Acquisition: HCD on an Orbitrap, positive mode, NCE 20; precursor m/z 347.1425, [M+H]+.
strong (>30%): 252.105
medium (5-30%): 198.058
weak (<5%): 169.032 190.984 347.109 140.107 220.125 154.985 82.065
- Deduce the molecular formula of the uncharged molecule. C18H22N2O3S
- What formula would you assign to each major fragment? 252.105 C13H18NO2S+; 198.058 C9H12NO2S+; 169.032 C8H9O2S+
- Which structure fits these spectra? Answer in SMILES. Cc1ccc(S(=O)(=O)N2CCCC(Oc3ccncc3)C2)c(C)c1
